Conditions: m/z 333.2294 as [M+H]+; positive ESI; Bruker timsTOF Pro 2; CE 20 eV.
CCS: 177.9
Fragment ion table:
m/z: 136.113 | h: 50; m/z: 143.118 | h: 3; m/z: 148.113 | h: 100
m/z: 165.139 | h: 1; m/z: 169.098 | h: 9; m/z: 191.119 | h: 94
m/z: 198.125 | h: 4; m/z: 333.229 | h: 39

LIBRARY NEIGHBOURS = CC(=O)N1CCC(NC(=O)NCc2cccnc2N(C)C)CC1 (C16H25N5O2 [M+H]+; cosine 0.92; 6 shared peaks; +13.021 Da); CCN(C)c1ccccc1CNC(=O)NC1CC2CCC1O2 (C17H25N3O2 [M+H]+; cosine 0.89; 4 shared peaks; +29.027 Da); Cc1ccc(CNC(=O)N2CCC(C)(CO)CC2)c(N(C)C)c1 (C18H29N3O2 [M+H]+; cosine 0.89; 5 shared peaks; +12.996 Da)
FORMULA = C18H28N4O2
FRAGMENTS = 198.125 C9H16N3O2+, 191.119 C11H15N2O+, 169.098 C8H13N2O2+, 148.113 C10H14N+, 136.113 C9H14N+
GROUPS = amide, aniline nitrogen, urea, benzene ring, pyrrolidine
SMILES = c1(CNC(=O)NC2CCN(C(=O)CC)C2)ccc(C)cc1N(C)C
NAME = 1-{[2-(dimethylamino)-4-methylphenyl]methyl}-3-(1-propanoylpyrrolidin-3-yl)urea
